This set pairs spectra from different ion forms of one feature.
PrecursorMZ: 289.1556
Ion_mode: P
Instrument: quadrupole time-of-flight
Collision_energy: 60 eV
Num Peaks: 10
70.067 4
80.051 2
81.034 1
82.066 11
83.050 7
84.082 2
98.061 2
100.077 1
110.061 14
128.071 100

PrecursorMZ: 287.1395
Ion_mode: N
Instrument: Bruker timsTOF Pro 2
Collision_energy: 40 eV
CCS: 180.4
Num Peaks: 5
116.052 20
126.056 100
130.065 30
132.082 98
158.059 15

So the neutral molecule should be 288.1483 from 289.1556 as [M+H]+; 288.1468 from 287.1395 as [M-H]-.
Neutral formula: C16H20N2O3
MS2 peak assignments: from the [M-H]- precursor, 158.059 C10H8NO-, 132.082 C9H10N-, 130.065 C9H8N-, 126.056 C6H8NO2-, 116.052 C8H6N-
Resolved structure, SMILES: CC1Cc2ccccc2N1C(=O)CN1CCC(C(=O)O)C1
